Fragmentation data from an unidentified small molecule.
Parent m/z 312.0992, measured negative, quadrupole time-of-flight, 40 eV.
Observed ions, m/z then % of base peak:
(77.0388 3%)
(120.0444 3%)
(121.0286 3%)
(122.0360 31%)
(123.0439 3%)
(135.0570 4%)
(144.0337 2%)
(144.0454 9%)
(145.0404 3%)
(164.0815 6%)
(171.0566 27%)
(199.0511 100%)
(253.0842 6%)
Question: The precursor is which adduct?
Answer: [M-H]-
Question: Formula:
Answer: C16H15N3O4
Question: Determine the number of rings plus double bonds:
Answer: 11
Question: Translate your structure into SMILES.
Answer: Cc1noc(C23CC(CN2C(=O)c2ccc(C(=O)O)cc2)C3)n1
